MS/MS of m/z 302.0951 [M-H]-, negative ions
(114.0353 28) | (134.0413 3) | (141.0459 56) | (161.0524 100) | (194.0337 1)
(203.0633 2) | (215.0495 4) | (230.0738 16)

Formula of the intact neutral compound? C15H14FN3O3
Unsaturation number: 10
Canonical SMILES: O=C(NC1(C(=O)O)CCC1)c1ccc(-n2cccn2)c(F)c1
Which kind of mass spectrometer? Bruker timsTOF Pro 2
Energy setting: 40 eV
Collision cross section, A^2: 175.1
